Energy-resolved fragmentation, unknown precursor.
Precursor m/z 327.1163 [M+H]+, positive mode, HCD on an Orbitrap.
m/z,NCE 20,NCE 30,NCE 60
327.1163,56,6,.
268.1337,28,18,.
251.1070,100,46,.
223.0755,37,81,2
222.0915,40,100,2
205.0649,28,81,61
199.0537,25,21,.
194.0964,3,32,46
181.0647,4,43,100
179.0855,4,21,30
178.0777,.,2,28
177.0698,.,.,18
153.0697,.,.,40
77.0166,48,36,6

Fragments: 268.1337 C17H18NO2+, 251.1070 C17H15O2+, 223.0755 C15H11O2+, 222.0915 C15H12NO+, 205.0649 C15H9O+, 199.0537 C8H11N2O2S+, 194.0964 C14H12N+, 179.0855 C14H11+
Formula: C18H18N2O2S
Smiles: CCOC(=O)C1=C(C)NC(=S)NC1c1ccc2ccccc2c1
